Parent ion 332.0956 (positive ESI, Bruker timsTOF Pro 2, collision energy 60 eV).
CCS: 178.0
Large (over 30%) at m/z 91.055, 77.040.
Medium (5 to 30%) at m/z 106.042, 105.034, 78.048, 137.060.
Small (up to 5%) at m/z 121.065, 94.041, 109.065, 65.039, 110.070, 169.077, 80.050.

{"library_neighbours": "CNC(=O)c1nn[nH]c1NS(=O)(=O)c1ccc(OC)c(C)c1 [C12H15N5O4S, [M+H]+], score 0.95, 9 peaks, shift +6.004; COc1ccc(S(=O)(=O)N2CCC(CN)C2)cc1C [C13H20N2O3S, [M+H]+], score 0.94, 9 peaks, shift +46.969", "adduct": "[M+H-H2O]+", "formula": "C17H19NO5S", "precursor_ion": "C17H18NO4S+", "fragments": "137.060 C8H9O2+, 121.065 C8H9O+, 106.042 C7H6O+, 105.034 C7H5O+, 94.041 C6H6O+, 91.055 C7H7+, 78.048 C6H6+, 77.040 C6H5+", "diagnostic_ions": "105.034 = benzoyl, 91.055 = benzyl/tropylium, 77.040 = phenyl", "smiles": "COc1ccc(S(=O)(=O)NCCc2ccccc2C(=O)O)cc1C", "name": "2-[2-(4-methoxy-3-methylbenzenesulfonamido)ethyl]benzoic acid"}
